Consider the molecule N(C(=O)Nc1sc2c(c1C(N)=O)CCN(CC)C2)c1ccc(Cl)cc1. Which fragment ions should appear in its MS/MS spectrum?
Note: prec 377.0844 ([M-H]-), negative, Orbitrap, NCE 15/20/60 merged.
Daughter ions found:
377.0827	62	C17H18ClN4O2S-
257.1034	36
224.0855	999
190.0980	46
181.0800	455	C9H13N2S-
150.0014	29	C7H4NOS-
124.0386	37
41.9981	31	CNO-
